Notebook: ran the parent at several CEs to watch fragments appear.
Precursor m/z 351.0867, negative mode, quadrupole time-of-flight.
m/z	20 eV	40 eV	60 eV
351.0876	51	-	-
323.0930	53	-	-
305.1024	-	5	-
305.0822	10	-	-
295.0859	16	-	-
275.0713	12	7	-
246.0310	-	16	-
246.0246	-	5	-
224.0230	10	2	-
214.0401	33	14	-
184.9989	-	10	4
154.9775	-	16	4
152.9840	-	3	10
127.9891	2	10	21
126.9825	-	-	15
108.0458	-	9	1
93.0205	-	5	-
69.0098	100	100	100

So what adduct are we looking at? [M-H]-
Which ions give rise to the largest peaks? 323.0930 C14H16ClN4O3-, 275.0713 C13H12ClN4O-, 127.9891 C5H3ClNO-, 69.0098 C2HN2O-
Which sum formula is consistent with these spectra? C15H17ClN4O4
Structure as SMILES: CCOc1ncc(C(=O)NC2(c3ncon3)CCOCC2)cc1Cl
